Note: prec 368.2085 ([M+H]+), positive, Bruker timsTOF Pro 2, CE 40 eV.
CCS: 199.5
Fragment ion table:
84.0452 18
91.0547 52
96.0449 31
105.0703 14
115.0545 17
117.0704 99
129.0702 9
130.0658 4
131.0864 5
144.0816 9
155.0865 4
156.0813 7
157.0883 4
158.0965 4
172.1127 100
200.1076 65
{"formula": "C20H25N5O2", "smiles": "C(C)(C)(C)n1cc(C(=O)NC2CC(=O)N(C3CC3c3ccccc3)C2)nn1", "name": "1-tert-butyl-N-[5-oxo-1-(2-phenylcyclopropyl)pyrrolidin-3-yl]-1H-1,2,3-triazole-4-carboxamide"}
